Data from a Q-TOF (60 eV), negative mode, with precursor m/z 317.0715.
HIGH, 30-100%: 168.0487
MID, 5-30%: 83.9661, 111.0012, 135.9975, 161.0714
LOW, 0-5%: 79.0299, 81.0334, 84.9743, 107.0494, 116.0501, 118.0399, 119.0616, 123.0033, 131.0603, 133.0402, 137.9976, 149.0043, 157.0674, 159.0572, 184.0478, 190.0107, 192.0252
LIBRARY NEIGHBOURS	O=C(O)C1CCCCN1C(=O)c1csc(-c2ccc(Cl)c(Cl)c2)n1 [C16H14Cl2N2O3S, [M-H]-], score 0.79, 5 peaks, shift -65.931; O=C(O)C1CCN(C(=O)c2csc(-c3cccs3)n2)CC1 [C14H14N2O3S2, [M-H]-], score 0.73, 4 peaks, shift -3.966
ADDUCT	[M-H]-
NEUTRAL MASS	318.0787
CANDIDATE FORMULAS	C14H14N4O3S (+0.4 ppm), C14H19FO3S2 (+8.8 ppm), C11H15ClF4N2O2 (+9.3 ppm); 74 CHNOPSFCl formulas within 10 ppm
FORMULA	C14H14N4O3S
RDBE	10
GROUPS	carboxylic acid; amide; piperidine; thiazole; pyrimidine
NAME	1-[2-(pyrimidin-2-yl)-1,3-thiazole-4-carbonyl]piperidine-2-carboxylic acid
SMILES	O=C(O)C1CCCCN1C(=O)c1csc(-c2ncccn2)n1
